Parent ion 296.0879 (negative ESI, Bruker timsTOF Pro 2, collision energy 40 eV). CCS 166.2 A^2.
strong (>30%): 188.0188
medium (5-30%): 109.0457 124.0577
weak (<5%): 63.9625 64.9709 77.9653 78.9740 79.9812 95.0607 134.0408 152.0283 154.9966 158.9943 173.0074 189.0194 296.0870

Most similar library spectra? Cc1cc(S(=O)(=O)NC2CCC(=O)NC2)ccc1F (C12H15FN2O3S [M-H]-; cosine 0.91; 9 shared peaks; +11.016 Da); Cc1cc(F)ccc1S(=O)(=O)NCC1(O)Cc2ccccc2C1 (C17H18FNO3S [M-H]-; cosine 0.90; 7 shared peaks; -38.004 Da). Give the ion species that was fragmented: [M-H]-. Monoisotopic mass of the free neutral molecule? 297.0947. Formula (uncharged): C13H16FN3O2S. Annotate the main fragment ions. 188.0188 C7H7FNO2S-; 173.0074 C7H6FO2S-; 109.0457 C7H6F-. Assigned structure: Cc1cc(F)ccc1S(=O)(=O)NCc1cn(C)nc1C.
